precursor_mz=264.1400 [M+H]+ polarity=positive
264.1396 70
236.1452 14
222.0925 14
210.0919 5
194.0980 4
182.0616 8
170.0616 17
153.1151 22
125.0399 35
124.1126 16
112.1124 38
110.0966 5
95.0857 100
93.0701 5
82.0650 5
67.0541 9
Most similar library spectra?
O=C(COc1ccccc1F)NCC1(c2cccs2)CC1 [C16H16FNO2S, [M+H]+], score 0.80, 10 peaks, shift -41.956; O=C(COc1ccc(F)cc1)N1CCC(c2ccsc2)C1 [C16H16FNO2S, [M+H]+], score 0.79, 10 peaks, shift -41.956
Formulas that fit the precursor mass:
C15H18FNO2 (+2.2 ppm), C12H19F2NO3 (-2.2 ppm), C15H21NOS (-6.3 ppm), C10H21N3O3S (+9.0 ppm); 9 CHNOPSFCl formulas within 10 ppm
Based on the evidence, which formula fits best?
C15H18FNO2
Precursor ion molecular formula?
C15H19FNO2+
Compound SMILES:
c1(OCC(=O)NC(C2CC2)C2CC2)ccccc1F
Instrument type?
Bruker timsTOF Pro 2
Energy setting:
20 eV
Collision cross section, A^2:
159.2
